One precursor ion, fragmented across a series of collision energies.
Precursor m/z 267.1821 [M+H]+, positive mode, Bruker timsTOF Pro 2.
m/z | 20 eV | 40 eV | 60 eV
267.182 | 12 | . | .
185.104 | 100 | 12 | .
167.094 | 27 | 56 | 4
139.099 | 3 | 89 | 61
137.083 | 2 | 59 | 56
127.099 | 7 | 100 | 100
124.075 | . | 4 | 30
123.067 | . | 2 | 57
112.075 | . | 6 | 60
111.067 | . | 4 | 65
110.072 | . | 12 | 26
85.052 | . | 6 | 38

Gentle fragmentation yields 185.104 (C7H13N4O2+) as the main ion, while stronger fragmentation makes 127.099 (C5H11N4+) the main ion.
fragments	185.104 C7H13N4O2+; 167.094 C7H11N4O+; 139.099 C6H11N4+; 137.083 C6H9N4+; 127.099 C5H11N4+; 124.075 C7H10NO+; 123.067 C5H7N4+; 112.075 C6H10NO+
formula	C13H22N4O2
smiles	CC(C)c1nnc(NC(=O)COC2CCCCC2)[nH]1
